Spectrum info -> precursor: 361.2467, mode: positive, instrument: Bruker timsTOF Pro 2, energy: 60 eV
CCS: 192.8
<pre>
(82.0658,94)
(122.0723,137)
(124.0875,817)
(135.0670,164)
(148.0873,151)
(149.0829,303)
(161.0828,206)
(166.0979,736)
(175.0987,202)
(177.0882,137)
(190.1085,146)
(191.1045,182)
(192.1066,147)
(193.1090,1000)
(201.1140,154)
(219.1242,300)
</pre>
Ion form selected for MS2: [M+H]+
Possible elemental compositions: C19H31F3N2O (+1.6 ppm), C17H28N8O (+2.3 ppm), C11H30F2N8O3 (-4.1 ppm); 19 CHNOPSFCl formulas within 10 ppm
Elemental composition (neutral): C17H28N8O
Label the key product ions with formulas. 219.1242 C11H15N4O+, 193.1090 C9H13N4O+, 166.0979 C8H12N3O+, 149.0829 C7H9N4+, 124.0875 C6H10N3+
Unsaturation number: 8
Write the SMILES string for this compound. CN(C)CC1CC(O)CN1c1cc(NCCNc2ccn(C)n2)ncn1
